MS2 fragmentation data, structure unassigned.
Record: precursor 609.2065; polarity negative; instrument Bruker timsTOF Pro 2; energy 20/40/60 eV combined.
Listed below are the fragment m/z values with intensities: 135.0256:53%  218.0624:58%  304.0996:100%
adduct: [2M-H]-
neutral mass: 305.1063
precursor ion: C32H31F2N2O8-
fragments: 304.0996 C16H15FNO4-, 218.0624 C12H9FNO2-, 135.0256 C8H4FO-
formula: C16H16FNO4
rdbe: 9
groups: carboxylic acid, amide, benzene ring, furan, aryl fluoride
name: 3-[N-cyclopropyl-1-(5-fluoro-1-benzofuran-2-yl)formamido]-2-methylpropanoic acid
smiles: CC(CN(C(=O)c1cc2cc(F)ccc2o1)C1CC1)C(=O)O
